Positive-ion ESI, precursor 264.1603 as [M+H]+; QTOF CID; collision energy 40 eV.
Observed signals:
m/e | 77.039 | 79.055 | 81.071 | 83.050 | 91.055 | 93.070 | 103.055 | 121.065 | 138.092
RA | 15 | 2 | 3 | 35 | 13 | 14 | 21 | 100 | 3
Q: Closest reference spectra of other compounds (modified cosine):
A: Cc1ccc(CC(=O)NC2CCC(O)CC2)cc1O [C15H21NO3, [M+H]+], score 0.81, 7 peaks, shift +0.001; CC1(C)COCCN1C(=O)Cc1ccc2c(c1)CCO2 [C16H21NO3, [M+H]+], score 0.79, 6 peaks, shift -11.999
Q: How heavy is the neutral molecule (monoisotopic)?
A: 263.1521
Q: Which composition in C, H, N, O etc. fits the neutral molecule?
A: C15H21NO3
Q: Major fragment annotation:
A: 121.065 C8H9O+, 103.055 C8H7+, 83.050 C5H7O+
Q: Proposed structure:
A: O=C(CC1CCOCC1)NCCc1cccc(O)c1
Q: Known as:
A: N-[2-(3-hydroxyphenyl)ethyl]-2-(oxan-4-yl)acetamide
